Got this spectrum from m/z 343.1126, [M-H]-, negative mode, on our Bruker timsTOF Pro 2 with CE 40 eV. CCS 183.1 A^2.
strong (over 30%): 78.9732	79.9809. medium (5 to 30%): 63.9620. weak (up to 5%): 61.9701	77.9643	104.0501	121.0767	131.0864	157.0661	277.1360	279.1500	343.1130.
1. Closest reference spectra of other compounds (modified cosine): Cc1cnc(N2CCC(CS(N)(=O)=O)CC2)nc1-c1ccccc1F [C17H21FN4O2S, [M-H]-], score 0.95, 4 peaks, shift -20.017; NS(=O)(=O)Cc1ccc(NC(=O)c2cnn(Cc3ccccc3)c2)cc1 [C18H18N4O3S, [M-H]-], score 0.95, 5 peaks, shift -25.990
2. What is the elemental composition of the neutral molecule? C18H20N2O3S
3. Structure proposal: Cc1cccc(C2CC2C(=O)Nc2ccc(CS(N)(=O)=O)cc2)c1
